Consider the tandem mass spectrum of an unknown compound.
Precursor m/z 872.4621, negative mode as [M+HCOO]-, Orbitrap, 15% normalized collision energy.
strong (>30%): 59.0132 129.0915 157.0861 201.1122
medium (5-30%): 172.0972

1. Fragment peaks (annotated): 157.0861 C8H13O3-, 129.0915 C7H13O2-, 59.0132 C2H3O2-
2. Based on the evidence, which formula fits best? C42H69NO15
3. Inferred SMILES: COC1C(OC(C)=O)CC(=O)OC(C)CC=CC=CC(O)C(C)CC(CC=O)C1OC1OC(C)C(OC2CC(C)(O)C(OC(=O)CC(C)C)C(C)O2)C(N(C)C)C1O
4. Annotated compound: josamycin
